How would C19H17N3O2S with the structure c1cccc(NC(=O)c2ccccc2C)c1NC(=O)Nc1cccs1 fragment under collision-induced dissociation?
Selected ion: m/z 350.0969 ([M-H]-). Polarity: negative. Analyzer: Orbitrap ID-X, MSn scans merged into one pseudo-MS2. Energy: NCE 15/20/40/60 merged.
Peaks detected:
strong (>30%): 251.081 [C15H11N2O2-] 225.102 [C14H13N2O-] 207.092 [C14H11N2-] 133.040 [C7H5N2O-]
medium (5-30%): 233.071 [C15H9N2O-] 132.032 [C7H4N2O-] 41.998 [CNO-]
weak (<5%): 206.084 [C14H10N2-] 205.076 [C14H9N2-] 191.061 [C13H7N2-] 91.055 [C7H7-]
